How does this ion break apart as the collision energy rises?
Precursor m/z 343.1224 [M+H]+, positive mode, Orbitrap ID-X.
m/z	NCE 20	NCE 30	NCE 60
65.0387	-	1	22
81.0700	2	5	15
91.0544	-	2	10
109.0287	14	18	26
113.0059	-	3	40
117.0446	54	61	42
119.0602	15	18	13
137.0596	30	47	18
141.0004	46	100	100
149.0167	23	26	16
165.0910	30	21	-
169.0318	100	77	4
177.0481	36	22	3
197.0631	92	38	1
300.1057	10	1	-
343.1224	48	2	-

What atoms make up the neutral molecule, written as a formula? C17H18N4O2S. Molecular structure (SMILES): CCOc1ccc(OCCSc2nnnn2-c2ccccc2)cc1.
